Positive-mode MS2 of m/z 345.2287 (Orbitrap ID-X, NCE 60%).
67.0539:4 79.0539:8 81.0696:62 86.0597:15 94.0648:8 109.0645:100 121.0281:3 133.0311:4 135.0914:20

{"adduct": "[M+H]+", "neutral_mass": "344.2212", "formula": "C19H28N4O2", "smiles": "Cn1nc(C2CC2)cc1CNC(=O)C1CCCCC1N1CCCC1=O"}
